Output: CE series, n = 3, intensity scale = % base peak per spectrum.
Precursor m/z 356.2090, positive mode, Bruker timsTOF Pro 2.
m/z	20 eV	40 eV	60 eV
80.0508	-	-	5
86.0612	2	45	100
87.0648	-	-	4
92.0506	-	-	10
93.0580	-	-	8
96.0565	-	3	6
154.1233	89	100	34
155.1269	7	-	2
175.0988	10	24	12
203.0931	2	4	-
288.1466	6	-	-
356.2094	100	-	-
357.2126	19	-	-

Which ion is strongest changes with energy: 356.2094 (C19H26N5O2+) at the low end, 86.0612 (C4H8NO+) at the high end.
ADDUCT	[M+H]+
FRAGMENTS	175.0988 C9H11N4+, 154.1233 C9H16NO+, 92.0506 C6H6N+, 86.0612 C4H8NO+
FORMULA	C19H25N5O2
SMILES	O=C(Nc1ccn(Cc2ccncc2)n1)C1COCCN1C1CCCC1
